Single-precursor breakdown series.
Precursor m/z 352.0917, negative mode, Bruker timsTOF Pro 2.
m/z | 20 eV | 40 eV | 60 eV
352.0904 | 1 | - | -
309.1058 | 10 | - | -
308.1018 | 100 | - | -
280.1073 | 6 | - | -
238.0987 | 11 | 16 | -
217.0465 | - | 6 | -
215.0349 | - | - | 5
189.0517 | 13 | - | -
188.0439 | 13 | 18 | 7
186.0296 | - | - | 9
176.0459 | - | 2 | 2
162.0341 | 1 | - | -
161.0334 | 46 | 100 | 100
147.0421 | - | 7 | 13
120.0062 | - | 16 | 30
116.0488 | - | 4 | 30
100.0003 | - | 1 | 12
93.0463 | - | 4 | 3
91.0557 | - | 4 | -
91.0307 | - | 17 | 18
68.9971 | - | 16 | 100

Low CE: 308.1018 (C15H13F3N3O-) most intense. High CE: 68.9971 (C3HO2-) most intense.
Ion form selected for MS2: [M-H]-. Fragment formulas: 308.1018 C15H13F3N3O-; 238.0987 C14H12N3O-; 188.0439 C7H5F3N3-; 161.0334 C6H4F3N2-; 116.0488 C8H6N-; 68.9971 C3HO2-. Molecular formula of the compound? C16H14F3N3O3. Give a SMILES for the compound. Cc1cc(C(=O)NC(Cc2ccccc2)C(=O)O)nc(C(F)(F)F)n1.
